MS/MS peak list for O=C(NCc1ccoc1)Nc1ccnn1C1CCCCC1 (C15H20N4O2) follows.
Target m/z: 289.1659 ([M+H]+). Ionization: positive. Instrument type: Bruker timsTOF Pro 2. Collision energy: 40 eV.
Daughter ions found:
81.033	100
84.056	6
96.056	20
110.035	8
122.035	8
136.088	3
164.082	6
190.062	5
